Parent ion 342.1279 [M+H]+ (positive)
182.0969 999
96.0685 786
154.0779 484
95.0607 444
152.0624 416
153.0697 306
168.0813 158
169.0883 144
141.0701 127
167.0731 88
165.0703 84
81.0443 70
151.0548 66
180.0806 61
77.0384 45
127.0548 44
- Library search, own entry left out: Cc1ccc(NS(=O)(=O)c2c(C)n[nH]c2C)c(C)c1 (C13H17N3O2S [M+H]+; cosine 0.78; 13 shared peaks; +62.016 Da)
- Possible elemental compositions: C15H20FN3O3S (-0.9 ppm), C18H19N3O2S (+2.4 ppm), C12H22Cl2FN5O (+6.1 ppm), C13H19F4N3OS (+6.2 ppm), C13H17F2N7S (-8.2 ppm); 66 CHNOPSFCl formulas within 10 ppm
- Give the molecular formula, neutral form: C18H19N3O2S
- Which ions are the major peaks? 182.0969 C13H12N+; 154.0779 C12H10+; 96.0685 C5H8N2+
- Neutral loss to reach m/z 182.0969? C5H8N2O2S
- Which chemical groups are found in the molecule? aniline nitrogen; sulfonamide; benzene ring; pyrazole
- SMILES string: c1(-c2ccccc2)ccc(N(C)S(=O)(=O)c2c(C)n[nH]c2C)cc1
- Instrument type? Bruker timsTOF Pro 2
- Energy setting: 60 eV
- CCS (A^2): 185.6
